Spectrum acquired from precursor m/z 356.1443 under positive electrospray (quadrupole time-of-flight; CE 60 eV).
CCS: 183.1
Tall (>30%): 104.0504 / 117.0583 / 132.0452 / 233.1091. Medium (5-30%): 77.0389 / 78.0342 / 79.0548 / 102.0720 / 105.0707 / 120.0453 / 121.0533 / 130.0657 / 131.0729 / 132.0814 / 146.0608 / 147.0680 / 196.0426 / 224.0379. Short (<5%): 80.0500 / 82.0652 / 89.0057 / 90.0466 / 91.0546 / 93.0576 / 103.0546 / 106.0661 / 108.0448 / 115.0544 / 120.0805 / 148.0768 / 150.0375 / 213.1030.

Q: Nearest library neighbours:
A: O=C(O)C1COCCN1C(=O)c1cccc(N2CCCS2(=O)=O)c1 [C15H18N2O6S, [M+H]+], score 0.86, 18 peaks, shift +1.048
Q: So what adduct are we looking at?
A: [M+H]+
Q: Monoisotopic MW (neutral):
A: 355.1366
Q: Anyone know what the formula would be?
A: C16H22FN3O3S
Q: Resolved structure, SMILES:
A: CNCC1CC(F)CN1C(=O)c1cccc(N2CCCS2(=O)=O)c1
